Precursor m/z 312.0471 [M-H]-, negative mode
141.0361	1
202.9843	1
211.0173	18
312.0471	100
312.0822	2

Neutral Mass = 313.0555
Formula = C12H15N3O3S2
Smiles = COc1ccc(S(=O)(=O)Nc2nnc(C(C)C)s2)cc1
Instrument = Orbitrap ID-X
Collision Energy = NCE 20
